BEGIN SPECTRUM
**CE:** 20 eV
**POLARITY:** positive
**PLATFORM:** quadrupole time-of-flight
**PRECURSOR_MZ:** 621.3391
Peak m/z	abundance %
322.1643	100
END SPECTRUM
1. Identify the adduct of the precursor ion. [2M+Na]+
2. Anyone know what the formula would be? C16H21N5O
3. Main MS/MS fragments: 322.1643 C16H21N5NaO+
